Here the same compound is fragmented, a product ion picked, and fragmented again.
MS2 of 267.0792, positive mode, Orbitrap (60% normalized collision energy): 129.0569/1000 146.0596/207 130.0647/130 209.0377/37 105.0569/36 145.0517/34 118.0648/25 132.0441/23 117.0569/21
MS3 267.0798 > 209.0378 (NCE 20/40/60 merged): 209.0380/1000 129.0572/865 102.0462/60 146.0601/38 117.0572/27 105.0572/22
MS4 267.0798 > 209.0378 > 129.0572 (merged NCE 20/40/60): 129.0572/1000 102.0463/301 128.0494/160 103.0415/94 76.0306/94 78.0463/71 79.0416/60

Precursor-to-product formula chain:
C12H15N2O3S+ -(C3H6O)-> C9H9N2O2S+ -(H2NO2S)-> C9H7N+
- which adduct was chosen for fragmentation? [M+H]+
- Formula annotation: C12H14N2O3S
- What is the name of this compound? N-(2-methoxyethyl)isoquinoline-5-sulfonamide
- Deduced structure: COCCNS(=O)(=O)c1cccc2cnccc12
